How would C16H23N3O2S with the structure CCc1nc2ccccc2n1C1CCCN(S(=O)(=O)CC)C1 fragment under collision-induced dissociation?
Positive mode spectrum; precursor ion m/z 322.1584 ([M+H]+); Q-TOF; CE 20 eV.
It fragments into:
# strong
176.0747, 322.1594
# medium
84.0815, 122.0276
Collision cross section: 174.9
